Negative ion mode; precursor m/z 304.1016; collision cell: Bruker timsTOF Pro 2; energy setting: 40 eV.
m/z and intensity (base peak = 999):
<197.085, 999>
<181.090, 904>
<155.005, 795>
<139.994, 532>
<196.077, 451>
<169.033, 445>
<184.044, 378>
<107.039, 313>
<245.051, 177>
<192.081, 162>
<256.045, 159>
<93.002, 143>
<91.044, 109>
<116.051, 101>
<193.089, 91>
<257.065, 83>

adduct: [M-H]-
formula: C16H19NO3S
smiles: CCS(=O)(=O)c1ccc(NCc2ccccc2CO)cc1
